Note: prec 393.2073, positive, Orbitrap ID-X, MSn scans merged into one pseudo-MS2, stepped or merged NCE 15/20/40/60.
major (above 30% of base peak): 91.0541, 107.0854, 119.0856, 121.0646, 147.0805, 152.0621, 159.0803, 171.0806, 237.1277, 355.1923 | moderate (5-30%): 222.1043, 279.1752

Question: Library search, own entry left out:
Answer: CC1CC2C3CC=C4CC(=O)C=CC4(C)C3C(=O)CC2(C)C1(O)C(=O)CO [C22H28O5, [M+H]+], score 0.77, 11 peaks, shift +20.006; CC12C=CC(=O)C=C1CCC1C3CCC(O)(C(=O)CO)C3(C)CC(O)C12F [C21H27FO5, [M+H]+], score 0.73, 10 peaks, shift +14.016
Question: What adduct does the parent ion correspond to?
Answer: [M+H]+
Question: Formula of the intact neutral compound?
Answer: C22H29FO5
Question: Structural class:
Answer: Lipids and lipid-like molecules > Steroids and steroid derivatives > Hydroxysteroids
Question: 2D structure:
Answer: CC1CC2C3CCC4=CC(=O)C=CC4(C)C3(F)C(O)CC2(C)C1(O)C(=O)CO
